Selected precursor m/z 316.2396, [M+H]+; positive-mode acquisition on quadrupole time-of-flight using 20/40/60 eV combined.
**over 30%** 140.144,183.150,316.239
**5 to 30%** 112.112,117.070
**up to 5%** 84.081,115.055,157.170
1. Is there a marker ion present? 84.081 = tetrahydropyridinium (piperidine type)
2. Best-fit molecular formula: C19H29N3O
3. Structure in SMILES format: O=C(NCCC1CCN(CC)CC1)NC1Cc2ccccc2C1
